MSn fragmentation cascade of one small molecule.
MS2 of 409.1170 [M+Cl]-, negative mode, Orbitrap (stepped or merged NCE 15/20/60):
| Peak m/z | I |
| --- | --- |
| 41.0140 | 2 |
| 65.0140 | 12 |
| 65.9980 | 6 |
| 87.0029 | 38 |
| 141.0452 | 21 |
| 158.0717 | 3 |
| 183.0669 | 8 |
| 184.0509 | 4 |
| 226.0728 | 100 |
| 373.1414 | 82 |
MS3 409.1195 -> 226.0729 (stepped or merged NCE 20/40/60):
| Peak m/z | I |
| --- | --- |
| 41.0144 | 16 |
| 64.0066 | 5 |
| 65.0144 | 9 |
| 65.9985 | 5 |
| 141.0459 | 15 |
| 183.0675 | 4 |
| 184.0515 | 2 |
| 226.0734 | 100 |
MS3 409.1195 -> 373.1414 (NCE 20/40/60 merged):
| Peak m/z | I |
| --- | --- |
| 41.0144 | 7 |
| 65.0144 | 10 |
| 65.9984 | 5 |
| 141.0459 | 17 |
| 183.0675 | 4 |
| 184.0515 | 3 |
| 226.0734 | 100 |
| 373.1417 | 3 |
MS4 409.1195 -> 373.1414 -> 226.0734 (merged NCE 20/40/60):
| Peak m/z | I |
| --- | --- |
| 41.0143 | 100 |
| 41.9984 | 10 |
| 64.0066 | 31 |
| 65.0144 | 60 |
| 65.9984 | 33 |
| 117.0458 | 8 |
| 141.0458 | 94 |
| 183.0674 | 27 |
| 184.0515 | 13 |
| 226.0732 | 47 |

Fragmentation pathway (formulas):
C20H18ClN6O2- -(C9H10ClNO)-> C11H8N5O-
C20H18ClN6O2- -(ClH)-> C20H17N6O2- -(C9H9NO)-> C11H8N5O-
Formula: C20H18N6O2
Smiles: NC(=O)CC(Nc1nc2c(cnn2-c2ccccc2)c(=O)[nH]1)c1ccccc1
